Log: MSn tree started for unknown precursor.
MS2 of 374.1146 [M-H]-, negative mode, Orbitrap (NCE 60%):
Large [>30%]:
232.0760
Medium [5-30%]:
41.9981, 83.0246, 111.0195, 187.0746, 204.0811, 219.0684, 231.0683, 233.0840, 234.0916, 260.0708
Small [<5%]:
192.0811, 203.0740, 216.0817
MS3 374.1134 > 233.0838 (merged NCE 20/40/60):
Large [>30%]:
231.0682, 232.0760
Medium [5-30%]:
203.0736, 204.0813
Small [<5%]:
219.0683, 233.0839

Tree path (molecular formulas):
C21H16N3O4- -(C5H5N2O3)-> C16H11NO-
What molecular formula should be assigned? C21H17N3O4. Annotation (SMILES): O=C1NCC(=O)N2C1Cc1c([nH]c3ccccc13)C2c1ccc2c(c1)OCO2. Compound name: Nortadalafil.
